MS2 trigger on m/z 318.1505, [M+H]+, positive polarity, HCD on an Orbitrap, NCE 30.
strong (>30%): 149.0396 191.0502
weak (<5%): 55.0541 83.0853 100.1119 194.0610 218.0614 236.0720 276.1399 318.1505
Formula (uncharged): C18H20FNO3
Which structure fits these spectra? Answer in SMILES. CC(=O)C1=C(O)C(=O)N(C2CCCCC2)C1c1ccc(F)cc1
